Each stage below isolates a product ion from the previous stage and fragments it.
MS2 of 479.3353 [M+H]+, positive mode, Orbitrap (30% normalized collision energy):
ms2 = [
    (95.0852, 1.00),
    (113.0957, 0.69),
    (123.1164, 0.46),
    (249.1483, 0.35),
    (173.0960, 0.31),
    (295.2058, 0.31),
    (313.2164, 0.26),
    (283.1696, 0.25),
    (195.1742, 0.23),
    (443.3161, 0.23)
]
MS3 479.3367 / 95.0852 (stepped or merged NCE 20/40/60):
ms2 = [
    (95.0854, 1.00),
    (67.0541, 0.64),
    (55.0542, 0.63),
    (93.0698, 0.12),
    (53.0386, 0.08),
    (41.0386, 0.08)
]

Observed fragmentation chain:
C28H47O6+, minus C21H36O6 gives C7H11+
1. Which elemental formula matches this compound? C28H46O6
2. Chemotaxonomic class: Lipids and lipid-like molecules > Steroids and steroid derivatives > Bile acids, alcohols and derivatives
3. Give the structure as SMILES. CC(C)C(C)CC(O)C(C)(O)C1CCC2(O)C3=CC(=O)C4CC(O)C(O)CC4(C)C3CCC12C
4. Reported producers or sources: Polyporus umbellatus
